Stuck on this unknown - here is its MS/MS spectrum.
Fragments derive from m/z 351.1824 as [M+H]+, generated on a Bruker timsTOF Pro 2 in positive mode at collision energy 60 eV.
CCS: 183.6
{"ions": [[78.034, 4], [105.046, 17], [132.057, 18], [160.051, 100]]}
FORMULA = C20H22N4O2
SMILES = Cc1ccn2ncc(C(=O)N3CCC(c4ccccc4)C(CO)C3)c2n1
